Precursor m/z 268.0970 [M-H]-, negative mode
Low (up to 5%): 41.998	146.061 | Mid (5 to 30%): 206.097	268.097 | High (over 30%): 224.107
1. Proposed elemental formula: C16H15NO3
2. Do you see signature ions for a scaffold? 41.998 = cyanate
3. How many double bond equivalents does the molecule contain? 10
4. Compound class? Benzenoids > Benzene and substituted derivatives > Anilides
5. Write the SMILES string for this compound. Cc1cccc(C)c1NC(=O)c1ccccc1C(=O)O
6. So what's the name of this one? Ftaxilide
7. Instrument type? Orbitrap ID-X
8. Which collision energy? NCE 15/20/60 merged
